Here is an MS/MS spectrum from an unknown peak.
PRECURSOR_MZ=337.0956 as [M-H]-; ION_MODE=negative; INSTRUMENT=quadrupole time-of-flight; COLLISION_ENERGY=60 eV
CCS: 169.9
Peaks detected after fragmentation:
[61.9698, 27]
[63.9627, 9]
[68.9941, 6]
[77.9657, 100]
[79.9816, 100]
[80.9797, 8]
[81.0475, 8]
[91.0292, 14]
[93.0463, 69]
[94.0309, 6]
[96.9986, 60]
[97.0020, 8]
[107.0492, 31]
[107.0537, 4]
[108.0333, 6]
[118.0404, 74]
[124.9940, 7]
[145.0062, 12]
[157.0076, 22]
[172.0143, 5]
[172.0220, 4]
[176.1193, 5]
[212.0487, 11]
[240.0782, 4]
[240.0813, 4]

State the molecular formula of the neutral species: C12H17F3N4O2S. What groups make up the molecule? tertiary amine; sulfonamide; pyridine; pyrrolidine; trifluoromethyl. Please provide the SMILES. c1cnc(NCC2CCN(CC(F)(F)F)C2)c(S(N)(=O)=O)c1.
